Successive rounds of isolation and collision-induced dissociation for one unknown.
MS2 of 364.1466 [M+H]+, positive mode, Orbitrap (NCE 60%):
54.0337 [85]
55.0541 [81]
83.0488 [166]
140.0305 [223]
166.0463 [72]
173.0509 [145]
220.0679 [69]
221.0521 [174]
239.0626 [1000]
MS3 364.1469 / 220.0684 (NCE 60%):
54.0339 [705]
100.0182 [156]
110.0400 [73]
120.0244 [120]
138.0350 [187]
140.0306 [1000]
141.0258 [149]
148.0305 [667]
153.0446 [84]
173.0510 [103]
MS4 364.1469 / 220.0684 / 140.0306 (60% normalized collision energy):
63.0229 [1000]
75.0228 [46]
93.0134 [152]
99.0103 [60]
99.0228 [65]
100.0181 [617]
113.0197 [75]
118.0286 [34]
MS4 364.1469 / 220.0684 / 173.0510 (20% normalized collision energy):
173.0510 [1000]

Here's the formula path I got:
C18H20F2N3O3+, minus C7H12O3 gives C11H8F2N3+, minus CH2FN gives C10H6FN2+
Which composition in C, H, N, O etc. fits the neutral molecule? C18H19F2N3O3. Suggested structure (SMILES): Cc1cn(-c2c(F)cccc2F)nc1C(=O)N1CCOCC12CCOC2.
